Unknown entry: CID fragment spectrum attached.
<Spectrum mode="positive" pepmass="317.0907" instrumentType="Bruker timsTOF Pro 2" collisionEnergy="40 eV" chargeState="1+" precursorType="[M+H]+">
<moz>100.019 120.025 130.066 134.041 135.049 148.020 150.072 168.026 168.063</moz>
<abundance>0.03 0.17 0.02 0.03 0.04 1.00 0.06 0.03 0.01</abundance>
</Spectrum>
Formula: C17H11F3N2O. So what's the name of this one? 5-(6,8-difluoro-1,2,3,4-tetrahydroquinoline-1-carbonyl)-2-fluorobenzonitrile. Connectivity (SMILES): c1(F)cc(F)cc2c1N(C(=O)c1ccc(F)c(C#N)c1)CCC2.
